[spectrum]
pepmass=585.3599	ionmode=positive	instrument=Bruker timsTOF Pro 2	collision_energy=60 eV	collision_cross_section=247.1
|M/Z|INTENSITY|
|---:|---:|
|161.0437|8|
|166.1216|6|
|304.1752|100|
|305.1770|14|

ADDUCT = [2M+Na]+
FORMULA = C13H23N5O2
SMILES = CC(C)COC1CCN(C(=O)NCc2ncn(C)n2)C1
